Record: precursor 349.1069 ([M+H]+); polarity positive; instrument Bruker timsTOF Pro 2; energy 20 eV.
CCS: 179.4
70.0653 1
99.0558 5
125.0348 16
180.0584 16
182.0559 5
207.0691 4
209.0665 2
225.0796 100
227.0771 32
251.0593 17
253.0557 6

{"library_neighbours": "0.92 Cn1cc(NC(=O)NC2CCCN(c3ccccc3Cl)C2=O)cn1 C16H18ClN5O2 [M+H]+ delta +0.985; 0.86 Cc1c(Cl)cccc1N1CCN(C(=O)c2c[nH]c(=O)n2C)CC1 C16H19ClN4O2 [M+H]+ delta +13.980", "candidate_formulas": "C16H17ClN4O3 (+2.0 ppm), C15H17N4O4P (+2.5 ppm), C10H18F2N2O9 (+4.6 ppm), C10H15F2N8O2P (-7.9 ppm); 107 CHNOPSFCl formulas within 10 ppm", "formula": "C16H17ClN4O3", "precursor_ion": "C16H18ClN4O3+", "rdbe": "10", "groups": "lactam; urea; benzene ring; aryl chloride", "smiles": "Cc1cc(NC(=O)NC2CCCN(c3ccccc3Cl)C2=O)on1"}
